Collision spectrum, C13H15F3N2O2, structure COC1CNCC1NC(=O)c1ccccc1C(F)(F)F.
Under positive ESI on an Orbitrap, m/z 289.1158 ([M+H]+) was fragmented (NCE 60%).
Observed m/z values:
strong (>30%): 173.0210 145.0259 68.0492
medium (5-30%): 130.0286
